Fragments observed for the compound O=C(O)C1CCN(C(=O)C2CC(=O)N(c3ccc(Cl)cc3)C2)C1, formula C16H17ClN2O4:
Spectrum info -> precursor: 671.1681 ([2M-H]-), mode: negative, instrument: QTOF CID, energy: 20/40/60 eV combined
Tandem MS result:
mass/charge	I
335.0800	100
152.0719	26
114.0561	3
98.0250	2
CCS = 247.7
